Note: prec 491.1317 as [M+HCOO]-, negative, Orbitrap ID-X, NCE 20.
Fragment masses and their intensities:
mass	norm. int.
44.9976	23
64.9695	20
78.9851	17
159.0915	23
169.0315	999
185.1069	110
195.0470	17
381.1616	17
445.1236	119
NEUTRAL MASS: 446.1334
PRECURSOR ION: C23H27N2O6S2-
FORMULA: C22H26N2O4S2
RDBE: 11
GROUPS: sulfone; secondary amine; benzene ring; indole
SMILES: CCc1ccc(S(=O)(=O)C2CS(=O)(=O)CC2NCCc2c[nH]c3ccccc23)cc1
